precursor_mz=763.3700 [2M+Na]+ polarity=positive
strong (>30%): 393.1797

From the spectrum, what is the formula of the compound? C21H26N2O4
Instrument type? Bruker timsTOF Pro 2
CE: 40 eV
Collision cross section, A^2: 287.3
